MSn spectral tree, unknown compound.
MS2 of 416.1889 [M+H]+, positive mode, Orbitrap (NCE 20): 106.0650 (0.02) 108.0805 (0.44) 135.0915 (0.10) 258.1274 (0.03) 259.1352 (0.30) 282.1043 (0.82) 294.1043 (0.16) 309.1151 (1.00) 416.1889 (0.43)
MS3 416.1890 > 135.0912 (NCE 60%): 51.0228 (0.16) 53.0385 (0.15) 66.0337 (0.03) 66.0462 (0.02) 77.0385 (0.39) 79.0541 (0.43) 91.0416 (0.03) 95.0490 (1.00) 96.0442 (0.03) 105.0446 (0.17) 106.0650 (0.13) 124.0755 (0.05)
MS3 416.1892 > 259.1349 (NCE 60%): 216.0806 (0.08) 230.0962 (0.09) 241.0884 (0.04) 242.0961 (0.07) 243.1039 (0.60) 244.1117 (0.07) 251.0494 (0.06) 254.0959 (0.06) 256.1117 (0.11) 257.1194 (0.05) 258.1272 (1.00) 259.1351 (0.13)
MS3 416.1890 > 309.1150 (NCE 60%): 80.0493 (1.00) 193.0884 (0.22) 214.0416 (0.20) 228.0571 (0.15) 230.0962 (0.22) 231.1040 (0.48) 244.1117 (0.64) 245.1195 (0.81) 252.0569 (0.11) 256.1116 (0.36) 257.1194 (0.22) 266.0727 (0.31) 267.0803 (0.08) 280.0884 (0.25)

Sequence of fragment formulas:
C26H27ClN3+ -(C18H16ClN)-> C8H11N2+
C26H27ClN3+ -(C7H10ClN2)-> C19H17N+
C26H27ClN3+ -(C7H9N)-> C19H18ClN2+
Q: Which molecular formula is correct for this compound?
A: C26H26ClN3
Q: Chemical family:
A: Organoheterocyclic compounds > Benzocycloheptapyridines
Q: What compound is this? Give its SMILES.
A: Cc1cncc(CN2CCC(=C3c4ccc(Cl)cc4CCc4cccnc43)CC2)c1
Q: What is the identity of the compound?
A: Rupatadine
